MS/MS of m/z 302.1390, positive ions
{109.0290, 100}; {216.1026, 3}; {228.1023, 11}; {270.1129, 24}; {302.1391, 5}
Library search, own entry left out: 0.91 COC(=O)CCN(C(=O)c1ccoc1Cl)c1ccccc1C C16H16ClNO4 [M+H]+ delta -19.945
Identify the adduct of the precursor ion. [M+H]+
Exact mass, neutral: 301.1314
Assigned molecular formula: C17H19NO4
Fragmentation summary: 270.1129 C16H16NO3+; 228.1023 C14H14NO2+; 216.1026 C13H14NO2+; 109.0290 C6H5O2+
Inferred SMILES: COC(=O)CCN(C(=O)c1coc(C)c1)c1ccccc1C
Instrument: Bruker timsTOF Pro 2
Energy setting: 20 eV
Collision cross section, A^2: 166.2
